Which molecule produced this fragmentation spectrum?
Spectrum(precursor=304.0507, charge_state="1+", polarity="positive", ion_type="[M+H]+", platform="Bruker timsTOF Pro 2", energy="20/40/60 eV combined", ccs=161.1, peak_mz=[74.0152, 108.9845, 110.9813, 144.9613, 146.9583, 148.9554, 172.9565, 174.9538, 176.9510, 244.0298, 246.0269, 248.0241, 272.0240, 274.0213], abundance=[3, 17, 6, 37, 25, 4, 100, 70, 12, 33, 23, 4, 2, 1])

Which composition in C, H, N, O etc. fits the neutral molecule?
C13H15Cl2NO3
Propose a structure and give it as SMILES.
COC(=O)C(NC(=O)c1ccc(Cl)cc1Cl)C(C)C
